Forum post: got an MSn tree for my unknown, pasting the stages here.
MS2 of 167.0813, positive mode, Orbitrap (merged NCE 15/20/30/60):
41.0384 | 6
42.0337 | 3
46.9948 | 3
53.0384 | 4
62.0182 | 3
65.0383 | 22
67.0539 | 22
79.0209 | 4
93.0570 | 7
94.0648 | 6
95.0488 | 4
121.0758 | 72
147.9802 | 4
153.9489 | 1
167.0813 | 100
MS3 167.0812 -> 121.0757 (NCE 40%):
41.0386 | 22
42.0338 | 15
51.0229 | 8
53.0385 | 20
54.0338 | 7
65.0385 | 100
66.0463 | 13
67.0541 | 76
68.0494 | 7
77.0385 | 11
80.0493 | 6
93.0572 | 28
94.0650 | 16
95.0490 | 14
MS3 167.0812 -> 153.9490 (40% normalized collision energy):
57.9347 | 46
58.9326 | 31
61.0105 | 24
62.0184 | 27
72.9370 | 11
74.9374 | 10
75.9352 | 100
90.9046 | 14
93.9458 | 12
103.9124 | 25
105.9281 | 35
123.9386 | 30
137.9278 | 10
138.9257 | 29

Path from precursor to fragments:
C8H11N2O2+ -(CH2O2)-> C7H9N2+
Adduct: [M+H]+
Formula: C8H10N2O2
Smiles: O=C(O)Cn1cc(C2CC2)cn1
